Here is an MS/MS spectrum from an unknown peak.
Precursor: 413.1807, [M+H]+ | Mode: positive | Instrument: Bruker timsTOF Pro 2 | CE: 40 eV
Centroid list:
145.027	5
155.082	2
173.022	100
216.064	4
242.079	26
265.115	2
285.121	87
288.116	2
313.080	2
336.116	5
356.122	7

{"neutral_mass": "412.1722", "precursor_ion": "C19H24F3N4O3+", "fragments": "356.122 C16H17F3N3O3+; 336.116 C16H16F2N3O3+; 285.121 C14H16F3N2O+; 242.079 C12H11F3NO+; 216.064 C10H9F3NO+; 173.022 C8H4F3O+; 145.027 C7H4F3+", "formula": "C19H23F3N4O3", "rdbe": "9", "groups": "amide, imide, tertiary amine, urea, benzene ring, piperazine, trifluoromethyl", "smiles": "C1CN(C(=O)c2ccccc2C(F)(F)F)CCN1C(C)C(=O)NC(=O)NC1CC1"}
